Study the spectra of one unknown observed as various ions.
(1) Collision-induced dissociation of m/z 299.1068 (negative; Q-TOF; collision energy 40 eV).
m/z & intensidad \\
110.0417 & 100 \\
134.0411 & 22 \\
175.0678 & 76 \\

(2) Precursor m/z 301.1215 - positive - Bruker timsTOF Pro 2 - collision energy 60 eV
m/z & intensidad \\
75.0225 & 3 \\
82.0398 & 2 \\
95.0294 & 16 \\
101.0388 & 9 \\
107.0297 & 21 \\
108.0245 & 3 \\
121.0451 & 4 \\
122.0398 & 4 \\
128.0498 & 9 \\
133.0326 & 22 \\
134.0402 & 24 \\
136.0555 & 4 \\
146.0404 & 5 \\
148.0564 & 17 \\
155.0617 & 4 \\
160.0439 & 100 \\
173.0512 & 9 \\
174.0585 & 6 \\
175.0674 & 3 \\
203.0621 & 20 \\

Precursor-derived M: 300.1141 from 299.1068 as [M-H]-, 300.1142 from 301.1215 as [M+H]+.
{"formula": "C14H13FN6O", "fragments": "from the [M-H]- precursor, 175.0678 C10H8FN2-", "smiles": "Cc1cc(C(=O)NCc2nnc[nH]2)nn1-c1cccc(F)c1"}
